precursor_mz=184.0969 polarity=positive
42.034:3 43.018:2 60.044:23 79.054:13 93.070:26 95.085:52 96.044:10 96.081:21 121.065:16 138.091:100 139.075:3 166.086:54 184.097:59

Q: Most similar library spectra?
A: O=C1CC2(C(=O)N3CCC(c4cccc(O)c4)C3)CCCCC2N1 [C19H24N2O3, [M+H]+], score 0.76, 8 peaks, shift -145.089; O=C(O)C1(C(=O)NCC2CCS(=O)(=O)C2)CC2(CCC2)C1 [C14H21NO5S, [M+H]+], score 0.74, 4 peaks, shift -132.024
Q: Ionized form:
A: [M+H]+
Q: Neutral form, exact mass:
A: 183.0895
Q: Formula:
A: C9H13NO3
Q: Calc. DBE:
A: 4
Q: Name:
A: 2-oxo-octahydro-1H-indole-6-carboxylic acid
Q: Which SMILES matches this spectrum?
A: O=C1CC2CCC(C(=O)O)CC2N1
Q: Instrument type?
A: Orbitrap ID-X
Q: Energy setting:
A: NCE 30%
